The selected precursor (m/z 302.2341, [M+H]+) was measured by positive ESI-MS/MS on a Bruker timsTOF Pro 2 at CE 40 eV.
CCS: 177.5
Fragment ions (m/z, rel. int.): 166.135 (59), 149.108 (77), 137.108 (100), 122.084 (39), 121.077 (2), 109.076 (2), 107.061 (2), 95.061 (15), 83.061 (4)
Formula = C17H27N5
Smiles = CC(C)(C)c1n[nH]cc1CNCCc1cn2c(n1)CCCC2
